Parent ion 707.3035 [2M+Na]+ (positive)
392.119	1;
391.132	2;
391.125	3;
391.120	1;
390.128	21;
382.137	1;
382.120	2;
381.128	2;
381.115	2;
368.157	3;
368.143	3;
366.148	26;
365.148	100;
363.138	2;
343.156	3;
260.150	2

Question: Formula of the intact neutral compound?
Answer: C19H22N2O4
Question: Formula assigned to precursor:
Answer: C38H44N4NaO8+
Question: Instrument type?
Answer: Bruker timsTOF Pro 2
Question: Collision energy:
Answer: 20 eV
Question: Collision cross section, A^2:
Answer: 248.3
